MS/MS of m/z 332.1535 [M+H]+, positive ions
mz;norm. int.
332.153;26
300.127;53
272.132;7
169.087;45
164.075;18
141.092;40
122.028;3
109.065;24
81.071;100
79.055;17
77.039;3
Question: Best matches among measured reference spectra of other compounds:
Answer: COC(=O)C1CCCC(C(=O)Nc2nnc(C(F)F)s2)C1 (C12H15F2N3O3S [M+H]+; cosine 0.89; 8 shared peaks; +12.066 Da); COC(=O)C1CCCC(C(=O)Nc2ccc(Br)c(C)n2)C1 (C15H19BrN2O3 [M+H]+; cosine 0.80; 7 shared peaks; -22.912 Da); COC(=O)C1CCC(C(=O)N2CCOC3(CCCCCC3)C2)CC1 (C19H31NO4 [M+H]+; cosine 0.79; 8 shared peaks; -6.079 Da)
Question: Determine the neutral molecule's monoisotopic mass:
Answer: 331.1453
Question: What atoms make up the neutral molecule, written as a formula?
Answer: C15H25NO5S
Question: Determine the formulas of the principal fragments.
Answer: 300.127 C14H22NO4S+, 169.087 C9H13O3+, 141.092 C8H13O2+, 109.065 C7H9O+, 81.071 C6H9+
Question: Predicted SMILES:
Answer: COC(=O)C1CCC(C(=O)N2CCC(C)S(=O)(=O)CC2)CC1
Question: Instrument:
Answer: Bruker timsTOF Pro 2
Question: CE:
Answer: stepped 20/40/60 eV
Question: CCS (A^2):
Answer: 173.6
